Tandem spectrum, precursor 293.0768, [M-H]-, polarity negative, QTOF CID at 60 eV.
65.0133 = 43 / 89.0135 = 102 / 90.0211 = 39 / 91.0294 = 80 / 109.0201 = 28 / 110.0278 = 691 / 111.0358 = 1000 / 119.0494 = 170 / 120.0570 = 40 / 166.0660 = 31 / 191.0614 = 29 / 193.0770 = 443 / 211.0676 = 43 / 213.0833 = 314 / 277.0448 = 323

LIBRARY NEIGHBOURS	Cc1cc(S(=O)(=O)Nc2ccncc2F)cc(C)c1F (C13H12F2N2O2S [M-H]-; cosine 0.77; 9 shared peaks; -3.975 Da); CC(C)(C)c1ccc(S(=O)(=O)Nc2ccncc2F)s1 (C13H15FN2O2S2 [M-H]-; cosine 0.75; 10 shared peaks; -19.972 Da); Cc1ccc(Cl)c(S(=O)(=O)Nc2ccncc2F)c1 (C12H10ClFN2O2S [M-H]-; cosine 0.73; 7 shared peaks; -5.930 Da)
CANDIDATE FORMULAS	C14H15FN2O2S (+0.8 ppm), C15H19O2PS (-0.9 ppm), C19H12F2O (-5.3 ppm), C14H12F2N2O3 (+8.4 ppm); 49 CHNOPSFCl formulas within 10 ppm
FORMULA	C14H15FN2O2S
GROUPS	sulfonamide; benzene ring; pyridine; aryl fluoride
SMILES	CC(C)c1cccc(S(=O)(=O)Nc2ccncc2F)c1
NAME	N-(3-fluoropyridin-4-yl)-3-(propan-2-yl)benzene-1-sulfonamide
